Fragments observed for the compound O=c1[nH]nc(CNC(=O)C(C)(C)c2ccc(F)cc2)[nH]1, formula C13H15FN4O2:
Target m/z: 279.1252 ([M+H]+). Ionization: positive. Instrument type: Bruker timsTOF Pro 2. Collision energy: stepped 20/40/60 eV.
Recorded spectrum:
dominant, above 30% of base peak	137.077 [C9H10F+], 109.045 [C7H6F+]
intermediate, 5-30%	115.062 [C3H7N4O+], 279.126 [C13H16FN4O2+]
minor, below 5%	83.029, 98.035 [C3H4N3O+]
